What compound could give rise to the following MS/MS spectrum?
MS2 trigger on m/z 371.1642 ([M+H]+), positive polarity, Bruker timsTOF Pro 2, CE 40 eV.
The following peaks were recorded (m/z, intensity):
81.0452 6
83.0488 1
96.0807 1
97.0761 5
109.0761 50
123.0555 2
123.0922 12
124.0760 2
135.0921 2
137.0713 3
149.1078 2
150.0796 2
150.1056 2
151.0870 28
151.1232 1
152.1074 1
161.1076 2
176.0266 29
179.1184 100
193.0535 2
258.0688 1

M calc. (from [M+H]+): 371.1642 - 1.0073 = 370.1569 Da
Within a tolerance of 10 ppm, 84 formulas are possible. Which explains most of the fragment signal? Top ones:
C15H20F2N6O3 +1.2 ppm, 100%
C18H22N6OS -1.8 ppm, 100%
C20H23ClN4O +2.4 ppm, 100%
C19H23N4O2P +2.9 ppm, 100%
Fragments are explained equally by C20H23ClN4O and C15H20F2N6O3; identified formula C20H23ClN4O (+2.4 ppm, RDBE 11).
Explaining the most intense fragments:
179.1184 C10H15N2O+, loss of C10H9ClN2
176.0266 C10H7ClN+, loss of C10H17N3O
151.0870 C8H11N2O+, loss of C12H13ClN2
123.0922 C7H11N2+, loss of C13H13ClN2O
109.0761 C6H9N2+, loss of C14H15ClN2O
Fragment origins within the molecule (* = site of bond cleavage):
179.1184 *C1CCCOC1c1cnn(CC)c1
176.0266 *Cc1cc(Cl)cc2cccnc12
109.0761 *C(*)c1cnn(CC)c1
Pretty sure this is CCn1cc(C2OCCCC2NCc2cc(Cl)cc3cccnc23)cn1 - formula checks out as C20H23ClN4O.
WARNING: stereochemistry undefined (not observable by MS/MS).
